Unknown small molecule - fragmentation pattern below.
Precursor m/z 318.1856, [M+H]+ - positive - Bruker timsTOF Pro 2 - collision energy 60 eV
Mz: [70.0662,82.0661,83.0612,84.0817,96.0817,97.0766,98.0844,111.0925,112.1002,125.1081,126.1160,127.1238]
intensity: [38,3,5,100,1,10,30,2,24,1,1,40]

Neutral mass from [M+H]+: 318.1856 - 1.0073 = 317.1783 Da.
We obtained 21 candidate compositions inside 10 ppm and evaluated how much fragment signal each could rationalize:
C14H25ClFN5 +0.2 ppm, 100%
C12H21F2N7O +2.4 ppm, 100%
C14H27N3O3S +3.2 ppm, 100%
C15H20FN7 +6.0 ppm, 100%
C11H23N7O4 -8.9 ppm, 100%
Fragment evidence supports C14H27N3O3S and C15H20FN7 equally; accepted formula C14H27N3O3S at +3.2 ppm with RDBE 3.
Breaking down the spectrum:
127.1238 C7H15N2+, loss of C7H13NO3S
112.1002 C6H12N2+, loss of C8H16NO3S
98.0844 C5H10N2+, loss of C9H18NO3S
97.0766 C5H9N2+, loss of C9H19NO3S
84.0817 C5H10N+, loss of C9H18N2O3S
83.0612 C4H7N2+, loss of C10H21NO3S
70.0662 C4H8N+, loss of C10H20N2O3S
Taken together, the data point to CC(C(=O)NCC1CCCCS1(=O)=O)N1CCN(C)CC1 (C14H27N3O3S).
